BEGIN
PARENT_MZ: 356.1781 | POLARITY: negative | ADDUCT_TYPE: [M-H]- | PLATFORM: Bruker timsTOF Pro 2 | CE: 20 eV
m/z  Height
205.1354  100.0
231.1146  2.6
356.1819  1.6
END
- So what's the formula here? C20H24FN3O2
- Parent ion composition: C20H23FN3O2-
- Write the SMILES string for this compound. Cc1ccc(C)c(C(C)NC(=O)CNC(=O)NCc2ccc(F)cc2)c1
- Any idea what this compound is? N-[1-(2,5-dimethylphenyl)ethyl]-2-({[(4-fluorophenyl)methyl]carbamoyl}amino)acetamide
